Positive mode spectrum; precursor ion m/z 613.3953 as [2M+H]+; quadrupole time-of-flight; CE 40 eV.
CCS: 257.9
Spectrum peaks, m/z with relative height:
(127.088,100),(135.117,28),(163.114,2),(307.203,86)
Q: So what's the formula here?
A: C17H26N2O3
Q: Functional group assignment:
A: ester; urea; pyrrolidine
Q: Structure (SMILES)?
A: NC(=O)N1CCCC1COC(=O)C12CC3CC(CC(C3)C1)C2
